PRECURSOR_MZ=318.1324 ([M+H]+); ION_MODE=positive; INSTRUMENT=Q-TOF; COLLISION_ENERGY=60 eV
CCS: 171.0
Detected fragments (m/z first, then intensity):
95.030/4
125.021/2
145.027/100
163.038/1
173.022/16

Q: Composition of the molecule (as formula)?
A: C15H18F3NO3
Q: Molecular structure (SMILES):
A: COC1(CO)CCN(C(=O)c2cccc(C(F)(F)F)c2)CC1
